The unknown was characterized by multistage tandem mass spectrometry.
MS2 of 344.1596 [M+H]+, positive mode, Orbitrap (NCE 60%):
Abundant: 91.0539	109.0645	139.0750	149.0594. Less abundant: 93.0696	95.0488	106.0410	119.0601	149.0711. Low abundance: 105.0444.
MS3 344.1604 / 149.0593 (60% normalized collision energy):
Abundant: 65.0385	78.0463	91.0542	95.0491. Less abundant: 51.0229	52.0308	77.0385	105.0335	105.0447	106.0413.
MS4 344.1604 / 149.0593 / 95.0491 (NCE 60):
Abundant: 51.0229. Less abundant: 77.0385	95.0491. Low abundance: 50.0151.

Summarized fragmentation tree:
C18H22N3O4+, minus C9H13N3O2 gives C9H9O2+, minus C3H2O gives C6H7O+
Q: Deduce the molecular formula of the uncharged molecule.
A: C18H21N3O4
Q: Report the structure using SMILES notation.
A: COc1cc(C(=O)N2CCN(C(=O)c3ncoc3C)CC2)ccc1C
